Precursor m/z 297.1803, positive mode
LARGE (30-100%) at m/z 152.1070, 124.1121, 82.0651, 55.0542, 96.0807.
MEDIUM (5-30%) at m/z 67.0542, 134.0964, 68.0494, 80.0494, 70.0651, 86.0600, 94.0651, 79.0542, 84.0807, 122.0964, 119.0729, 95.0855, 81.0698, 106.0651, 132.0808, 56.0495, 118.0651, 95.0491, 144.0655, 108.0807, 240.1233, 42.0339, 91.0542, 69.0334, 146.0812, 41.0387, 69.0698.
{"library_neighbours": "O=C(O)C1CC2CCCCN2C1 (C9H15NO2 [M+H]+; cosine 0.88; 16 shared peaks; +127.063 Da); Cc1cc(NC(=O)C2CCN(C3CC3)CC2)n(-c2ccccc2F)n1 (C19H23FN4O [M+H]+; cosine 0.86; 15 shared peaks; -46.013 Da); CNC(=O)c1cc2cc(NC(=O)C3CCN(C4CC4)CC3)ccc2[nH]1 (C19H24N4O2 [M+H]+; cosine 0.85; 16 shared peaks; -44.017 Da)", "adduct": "[M+H]+", "neutral_mass": "296.1736", "candidate_formulas": "C10H25ClN6O2 (+0.9 ppm), C15H24N2O4 (-2.0 ppm), C16H25FN2S (+2.6 ppm); 10 CHNOPSFCl formulas within 5 ppm", "formula": "C15H24N2O4", "smiles": "COC(=O)C1CC(O)CN1C(=O)C1CCN(C2CC2)CC1", "instrument": "Orbitrap ID-X", "collision_energy": "NCE 60%"}
